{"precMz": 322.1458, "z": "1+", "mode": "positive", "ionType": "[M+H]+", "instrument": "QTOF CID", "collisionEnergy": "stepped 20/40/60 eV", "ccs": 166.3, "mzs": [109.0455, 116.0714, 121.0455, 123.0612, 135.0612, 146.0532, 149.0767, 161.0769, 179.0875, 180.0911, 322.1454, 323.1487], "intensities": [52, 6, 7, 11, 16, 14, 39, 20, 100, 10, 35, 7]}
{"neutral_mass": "321.1376", "precursor_ion": "C17H21FNO4+", "fragments": "179.0875 C11H12FO+; 161.0769 C11H10F+; 149.0767 C10H10F+; 135.0612 C9H8F+; 109.0455 C7H6F+", "diagnostic_ions": "109.0455 = fluorobenzyl", "formula": "C17H20FNO4", "rdbe": "8", "groups": "carboxylic acid; amide; benzene ring; pyrrolidine; aryl fluoride", "smiles": "c1cc(F)cc(C2(C(=O)N3CCC(C(=O)O)C3)CCOCC2)c1"}
